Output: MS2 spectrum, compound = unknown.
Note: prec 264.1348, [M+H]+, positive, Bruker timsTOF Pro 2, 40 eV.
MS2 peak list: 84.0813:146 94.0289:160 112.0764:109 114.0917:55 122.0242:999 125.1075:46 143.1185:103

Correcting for [M+H]+, the parent compound comes out at 264.1348 - 1.0073 = 263.1275 Da.
With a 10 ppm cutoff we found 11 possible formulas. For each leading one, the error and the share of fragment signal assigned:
C13H17N3O3 +2.0 ppm, 100%
C10H18FN3O4 -2.3 ppm, 28%
C8H18ClN7O +5.3 ppm, 28%
C7H18N7O2P +5.9 ppm, 38%
Top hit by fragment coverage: C13H17N3O3 [+2.0 ppm, RDBE 7]
Here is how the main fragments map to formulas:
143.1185 C7H15N2O+, loss of C6H3NO2
125.1075 C7H13N2+, loss of C6H5NO3
122.0242 C6H4NO2+, loss of C7H14N2O
114.0917 C6H12NO+, loss of C7H6N2O2
112.0764 C6H10NO+, loss of C7H8N2O2
94.0289 C5H4NO+, loss of C8H14N2O2
84.0813 C5H10N+, loss of C8H8N2O3; tetrahydropyridinium (piperidine type)
Answer: 1-(6-hydroxypyridine-3-carbonyl)-N-methylpiperidine-3-carboxamide; C13H17N3O3; CNC(=O)C1CCCN(C(=O)c2ccc(O)nc2)C1
